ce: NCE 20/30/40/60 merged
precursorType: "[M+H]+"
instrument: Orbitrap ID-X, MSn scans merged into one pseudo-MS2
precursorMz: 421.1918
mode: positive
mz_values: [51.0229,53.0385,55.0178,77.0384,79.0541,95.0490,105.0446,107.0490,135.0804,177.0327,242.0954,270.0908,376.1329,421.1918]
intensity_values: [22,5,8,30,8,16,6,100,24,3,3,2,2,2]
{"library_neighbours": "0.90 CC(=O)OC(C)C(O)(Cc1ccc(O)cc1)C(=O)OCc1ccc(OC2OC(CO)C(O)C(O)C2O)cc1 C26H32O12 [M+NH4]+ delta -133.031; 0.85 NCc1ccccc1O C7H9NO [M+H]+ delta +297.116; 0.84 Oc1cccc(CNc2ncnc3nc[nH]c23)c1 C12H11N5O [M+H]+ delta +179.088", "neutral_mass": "420.1831", "formula": "C20H28N4O4S", "groups": "amide; sulfonamide; benzene ring; piperidine; imidazole", "smiles": "CCOc1ccc(CNC(=O)C2CCN(S(=O)(=O)c3cn(CC)cn3)CC2)cc1", "name": "N-[(4-ETHOXYPHENYL)METHYL]-1-[(1-ETHYL-1H-IMIDAZOL-4-YL)SULFONYL]PIPERIDINE-4-CARBOXAMIDE"}
